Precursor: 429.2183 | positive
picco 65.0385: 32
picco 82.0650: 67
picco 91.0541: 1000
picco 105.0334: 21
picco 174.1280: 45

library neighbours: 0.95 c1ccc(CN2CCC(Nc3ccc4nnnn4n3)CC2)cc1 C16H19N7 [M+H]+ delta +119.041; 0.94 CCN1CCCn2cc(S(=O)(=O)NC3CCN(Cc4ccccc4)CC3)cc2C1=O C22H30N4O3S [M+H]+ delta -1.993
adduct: [M+H]+
formula: C27H28N2O3
fragments: 174.1280 C12H16N+; 91.0541 C7H7+; 82.0650 C5H8N+; 65.0385 C5H5+
diagnostic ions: 105.0334 = benzoyl; 91.0541 = benzyl/tropylium
class: Benzophenones
smiles: O=C(COc1ccc(C(=O)c2ccccc2)cc1)NC1CCN(Cc2ccccc2)CC1
name: AdipoRon
instrument: Orbitrap ID-X
collision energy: NCE 60
